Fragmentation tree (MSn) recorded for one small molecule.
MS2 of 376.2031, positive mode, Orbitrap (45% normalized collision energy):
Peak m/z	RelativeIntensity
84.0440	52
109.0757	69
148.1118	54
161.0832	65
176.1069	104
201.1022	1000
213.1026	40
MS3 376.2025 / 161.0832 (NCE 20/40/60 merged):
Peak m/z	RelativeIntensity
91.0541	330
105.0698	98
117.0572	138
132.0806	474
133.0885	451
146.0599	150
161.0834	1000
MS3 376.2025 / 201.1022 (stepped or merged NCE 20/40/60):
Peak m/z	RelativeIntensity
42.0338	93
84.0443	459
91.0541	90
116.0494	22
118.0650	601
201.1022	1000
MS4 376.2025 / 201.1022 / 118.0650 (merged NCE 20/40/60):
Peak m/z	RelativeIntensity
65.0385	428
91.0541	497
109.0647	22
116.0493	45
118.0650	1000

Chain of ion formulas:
C23H26N3O2+, minus C13H15N2O gives C10H11NO+
C23H26N3O2+, minus C11H13NO gives C12H13N2O+, minus C4H5NO gives C8H8N+
1. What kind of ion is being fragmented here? [M+H]+
2. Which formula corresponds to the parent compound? C23H25N3O2
3. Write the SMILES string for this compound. Cc1ccc(-c2nc(C)cc(OCC(=O)Nc3c(C)cc(C)cc3C)n2)cc1
